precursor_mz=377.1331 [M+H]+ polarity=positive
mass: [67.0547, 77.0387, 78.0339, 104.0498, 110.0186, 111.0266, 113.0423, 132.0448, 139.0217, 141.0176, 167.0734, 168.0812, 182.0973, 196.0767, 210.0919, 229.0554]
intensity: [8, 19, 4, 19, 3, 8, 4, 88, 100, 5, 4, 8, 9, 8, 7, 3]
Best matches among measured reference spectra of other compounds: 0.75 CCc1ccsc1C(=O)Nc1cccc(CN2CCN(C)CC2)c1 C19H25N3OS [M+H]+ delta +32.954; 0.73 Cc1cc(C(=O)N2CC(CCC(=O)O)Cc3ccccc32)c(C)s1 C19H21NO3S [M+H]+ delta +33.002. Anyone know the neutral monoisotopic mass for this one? 376.1245. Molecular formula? C22H20N2O2S. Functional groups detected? amide; nitrile; benzene ring; thiophene. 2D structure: Cc1cc(C(=O)Nc2ccccc2COc2ccc(CC#N)cc2)sc1C. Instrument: Bruker timsTOF Pro 2. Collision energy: 60 eV. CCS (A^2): 187.5.
